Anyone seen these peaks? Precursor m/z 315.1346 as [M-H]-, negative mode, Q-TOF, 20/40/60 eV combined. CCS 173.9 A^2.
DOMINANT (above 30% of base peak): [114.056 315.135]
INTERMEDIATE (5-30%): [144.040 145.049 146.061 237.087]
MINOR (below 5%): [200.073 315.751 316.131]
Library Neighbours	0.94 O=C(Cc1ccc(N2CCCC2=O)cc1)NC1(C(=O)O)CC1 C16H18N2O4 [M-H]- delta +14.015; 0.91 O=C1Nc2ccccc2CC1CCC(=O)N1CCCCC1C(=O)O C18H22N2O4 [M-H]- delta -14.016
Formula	C17H20N2O4
Rdbe	9
Groups	carboxylic acid, amide, lactam, benzene ring, pyrrolidine
Smiles	O=C1Nc2ccccc2CC1CCC(=O)N1CCCC1C(=O)O
